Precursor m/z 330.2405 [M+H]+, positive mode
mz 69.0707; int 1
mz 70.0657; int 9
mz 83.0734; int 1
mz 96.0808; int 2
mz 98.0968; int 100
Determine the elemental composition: C17H27N7
What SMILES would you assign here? Cc1nc2ccc(N3CCN(C4CCN(C)CC4)C(C)C3)nn2n1
MS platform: Bruker timsTOF Pro 2
CE: 40 eV
CCS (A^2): 254.9
